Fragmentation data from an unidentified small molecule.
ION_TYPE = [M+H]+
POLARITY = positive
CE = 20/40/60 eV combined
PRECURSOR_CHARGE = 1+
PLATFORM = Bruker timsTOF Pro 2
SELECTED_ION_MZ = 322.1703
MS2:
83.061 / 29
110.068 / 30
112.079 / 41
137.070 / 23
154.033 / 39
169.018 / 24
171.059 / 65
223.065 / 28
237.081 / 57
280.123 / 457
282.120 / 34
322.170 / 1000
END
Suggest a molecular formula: C15H23N5OS. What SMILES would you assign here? C1CN(c2nn3c(=O)cc(CCC)nc3s2)CCN1C(C)C. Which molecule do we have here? 2-[4-(propan-2-yl)piperazin-1-yl]-7-propyl-5H-[1,3,4]thiadiazolo[3,2-a]pyrimidin-5-one.
